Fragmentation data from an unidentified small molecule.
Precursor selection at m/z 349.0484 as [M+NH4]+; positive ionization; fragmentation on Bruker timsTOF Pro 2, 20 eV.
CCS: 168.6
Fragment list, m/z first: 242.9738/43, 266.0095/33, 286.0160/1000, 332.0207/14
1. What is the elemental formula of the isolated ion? C10H13F4N2O5S+
2. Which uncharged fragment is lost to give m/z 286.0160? CH5NO2
3. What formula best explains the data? C10H9F4NO5S
4. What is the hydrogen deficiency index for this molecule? 5
5. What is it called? 2-[2-fluoro-6-(trifluoromethoxy)benzenesulfonamido]propanoic acid
6. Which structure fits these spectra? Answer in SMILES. C(F)(F)(F)Oc1cccc(F)c1S(=O)(=O)NC(C)C(=O)O
